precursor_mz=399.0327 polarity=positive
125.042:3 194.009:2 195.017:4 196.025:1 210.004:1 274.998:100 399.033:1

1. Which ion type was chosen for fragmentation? [M+H]+
2. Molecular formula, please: C16H18N2O2S4
3. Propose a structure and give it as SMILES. CCc1csc(-c2ccc(S(=O)(=O)NC(CC)c3cccs3)s2)n1
4. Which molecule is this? 5-(4-ETHYL-1,3-THIAZOL-2-YL)-N-[1-(THIOPHEN-2-YL)PROPYL]THIOPHENE-2-SULFONAMIDE
5. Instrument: Orbitrap ID-X
6. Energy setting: NCE 30
